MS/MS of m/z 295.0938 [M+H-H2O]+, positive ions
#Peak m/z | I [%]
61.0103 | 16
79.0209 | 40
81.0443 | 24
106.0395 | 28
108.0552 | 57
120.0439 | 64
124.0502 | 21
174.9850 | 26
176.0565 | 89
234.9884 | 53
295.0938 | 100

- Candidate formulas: C14H12N6O3 (0.0 ppm), C13H20Cl2F2N2 (-0.2 ppm), C12H14F2N6S (+0.7 ppm), C9H12F4N6O2 (+4.2 ppm); 31 CHNOPSFCl formulas within 5 ppm
- What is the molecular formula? C14H12N6O3
- Which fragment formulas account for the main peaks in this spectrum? 176.0565 C7H6N5O+, 120.0439 C7H6NO+
- Groups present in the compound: carboxylic acid, aniline nitrogen, benzene ring, pyrimidine
- Putative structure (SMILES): Nc1nc(=O)c2nc(CNc3ccc(C(=O)O)cc3)cnc2[nH]1
- Instrument: Orbitrap ID-X
- Which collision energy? merged NCE 20/45/60
